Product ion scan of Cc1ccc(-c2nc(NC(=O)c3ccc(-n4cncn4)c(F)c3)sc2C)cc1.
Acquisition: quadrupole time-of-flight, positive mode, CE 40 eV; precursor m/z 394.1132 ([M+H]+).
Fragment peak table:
strong (>30%): 190.0417 163.0313
medium (5-30%): 376.1030 108.0250
weak (<5%): 136.0198 394.1146 130.0778 206.0644 188.0525 173.0304
CCS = 199.4
